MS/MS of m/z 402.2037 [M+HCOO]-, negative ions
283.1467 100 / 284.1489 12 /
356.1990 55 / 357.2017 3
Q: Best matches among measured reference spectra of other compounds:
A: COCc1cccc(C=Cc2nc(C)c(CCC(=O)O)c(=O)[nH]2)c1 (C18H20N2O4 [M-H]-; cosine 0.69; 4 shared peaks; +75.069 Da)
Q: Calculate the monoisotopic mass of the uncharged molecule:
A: 357.2052
Q: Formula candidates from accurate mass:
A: C20H27N3O3 (+0.7 ppm), C10H25F2N9O3 (+1.8 ppm), C15H30F3N3OS (-1.9 ppm), C10H28FN9O2S (-4.4 ppm); 39 CHNOPSFCl formulas within 10 ppm
Q: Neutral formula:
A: C20H27N3O3
Q: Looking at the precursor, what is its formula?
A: C21H28N3O5-
Q: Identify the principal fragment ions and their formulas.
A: 356.1990 C20H26N3O3-; 283.1467 C17H19N2O2-
Q: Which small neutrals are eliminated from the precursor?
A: CH2O2 (formic acid from the adduct) to 356.1990
Q: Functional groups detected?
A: amide; alcohol; benzene ring; indole; piperidine
Q: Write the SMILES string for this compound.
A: CCn1cc(CC(=O)N2CCCC(O)(CC(=O)NC)C2)c2ccccc21
Q: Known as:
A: 2-{1-[2-(1-ethyl-1H-indol-3-yl)acetyl]-3-hydroxypiperidin-3-yl}-N-methylacetamide
Q: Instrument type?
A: Bruker timsTOF Pro 2
Q: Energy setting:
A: 20 eV
Q: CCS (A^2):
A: 193.8
